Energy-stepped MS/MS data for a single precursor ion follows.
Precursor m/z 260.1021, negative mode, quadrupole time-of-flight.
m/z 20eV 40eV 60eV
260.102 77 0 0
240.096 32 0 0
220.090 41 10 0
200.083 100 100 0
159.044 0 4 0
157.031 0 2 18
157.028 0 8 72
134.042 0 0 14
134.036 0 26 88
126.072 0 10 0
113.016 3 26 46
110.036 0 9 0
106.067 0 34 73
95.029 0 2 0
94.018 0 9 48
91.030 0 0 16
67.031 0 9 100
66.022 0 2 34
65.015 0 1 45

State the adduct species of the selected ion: [M-H]-
Main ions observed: 240.096 C11H12F2N3O-; 220.090 C11H11FN3O-; 200.083 C11H10N3O-; 134.036 C6H4N3O-; 106.067 C7H8N-; 94.018 C4H2N2O-; 66.022 C3H2N2-; 65.015 C3HN2-
State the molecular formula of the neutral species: C11H14F3N3O
What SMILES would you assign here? O=C(c1cnc[nH]1)N1CCCC(CC(F)(F)F)C1
